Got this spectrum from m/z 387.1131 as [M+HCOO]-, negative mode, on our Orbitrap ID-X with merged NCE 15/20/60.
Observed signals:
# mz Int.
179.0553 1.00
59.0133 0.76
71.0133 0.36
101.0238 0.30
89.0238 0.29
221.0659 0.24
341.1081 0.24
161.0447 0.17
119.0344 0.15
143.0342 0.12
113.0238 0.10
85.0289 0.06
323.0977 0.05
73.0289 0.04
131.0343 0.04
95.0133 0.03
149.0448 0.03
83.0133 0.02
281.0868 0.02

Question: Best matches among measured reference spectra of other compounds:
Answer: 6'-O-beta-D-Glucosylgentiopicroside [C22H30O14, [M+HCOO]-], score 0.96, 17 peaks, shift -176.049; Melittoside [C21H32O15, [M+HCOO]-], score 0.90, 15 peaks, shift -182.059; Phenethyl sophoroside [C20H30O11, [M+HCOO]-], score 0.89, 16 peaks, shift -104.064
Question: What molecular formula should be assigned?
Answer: C12H22O11
Question: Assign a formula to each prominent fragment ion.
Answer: 341.1081 C12H21O11-, 221.0659 C8H13O7-, 179.0553 C6H11O6-, 161.0447 C6H9O5-, 101.0238 C4H5O3-, 89.0238 C3H5O3-, 71.0133 C3H3O2-, 59.0133 C2H3O2-
Question: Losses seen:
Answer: CH2O2 (formic acid from the adduct) to 341.1081
Question: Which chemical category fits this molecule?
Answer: Organic oxygen compounds / Organooxygen compounds
Question: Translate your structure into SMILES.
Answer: C(OC1OC(CO)C(O)C(O)C1O)C1OC(O)(CO)C(O)C1O
